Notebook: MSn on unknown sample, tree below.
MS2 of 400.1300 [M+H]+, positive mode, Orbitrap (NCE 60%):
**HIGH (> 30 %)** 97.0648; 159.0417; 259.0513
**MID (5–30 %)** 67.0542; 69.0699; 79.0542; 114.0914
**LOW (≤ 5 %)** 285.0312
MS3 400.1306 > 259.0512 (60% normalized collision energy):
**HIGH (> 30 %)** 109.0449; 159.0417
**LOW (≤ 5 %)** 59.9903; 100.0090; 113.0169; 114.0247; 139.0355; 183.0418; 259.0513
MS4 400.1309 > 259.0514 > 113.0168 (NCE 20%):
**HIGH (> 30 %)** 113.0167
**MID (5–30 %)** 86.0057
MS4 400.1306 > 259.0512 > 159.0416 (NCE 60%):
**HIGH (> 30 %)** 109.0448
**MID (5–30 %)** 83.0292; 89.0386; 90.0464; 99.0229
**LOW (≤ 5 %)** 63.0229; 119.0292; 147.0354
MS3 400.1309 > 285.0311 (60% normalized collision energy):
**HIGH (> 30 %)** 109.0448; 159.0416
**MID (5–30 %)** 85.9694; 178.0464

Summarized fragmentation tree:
C18H21F3N3O2S+ -(C7H11NO2)-> C11H10F3N2S+ -(C7H5F3)-> C4H5N2S+
C18H21F3N3O2S+ -(C7H11NO2)-> C11H10F3N2S+ -(C3H4N2S)-> C8H6F3+
C18H21F3N3O2S+ -(C6H13NO)-> C12H8F3N2OS+
Suggest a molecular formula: C18H20F3N3O2S. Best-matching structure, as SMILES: NC(C(=O)Nc1ncc(Cc2ccc(C(F)(F)F)cc2)s1)C1CCOCC1.
